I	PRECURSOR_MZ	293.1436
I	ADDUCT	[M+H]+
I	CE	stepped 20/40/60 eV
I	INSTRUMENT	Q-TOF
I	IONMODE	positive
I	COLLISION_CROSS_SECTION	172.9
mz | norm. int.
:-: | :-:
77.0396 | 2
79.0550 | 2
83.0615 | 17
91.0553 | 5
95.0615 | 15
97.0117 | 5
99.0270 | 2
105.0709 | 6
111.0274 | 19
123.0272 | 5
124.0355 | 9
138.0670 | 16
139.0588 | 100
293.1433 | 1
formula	C14H20N4OS
smiles	Cc1cc(C(C)NC(=O)NCc2c[nH]nc2C)c(C)s1
name	1-[1-(2,5-dimethylthiophen-3-yl)ethyl]-3-[(3-methyl-1H-pyrazol-4-yl)methyl]urea
